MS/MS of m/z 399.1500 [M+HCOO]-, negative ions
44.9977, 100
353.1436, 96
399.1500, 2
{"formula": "C18H24ClFN2O2", "fragments": "353.1436 C18H23ClFN2O2-", "smiles": "CN(CC1(O)CCCC1)C(=O)NC1CC(c2ccc(F)c(Cl)c2)C1", "instrument": "Orbitrap ID-X", "collision_energy": "NCE 15%"}
